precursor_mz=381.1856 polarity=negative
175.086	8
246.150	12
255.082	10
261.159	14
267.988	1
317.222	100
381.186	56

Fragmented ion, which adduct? [M-H]-
Formula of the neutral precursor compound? C19H30N2O4S
Predicted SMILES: CCCC1(O)CCN(C(=O)c2ccc(S(=O)(=O)NC(C)CC)cc2)CC1
Instrument: Bruker timsTOF Pro 2
Energy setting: 40 eV
Collision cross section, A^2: 199.6
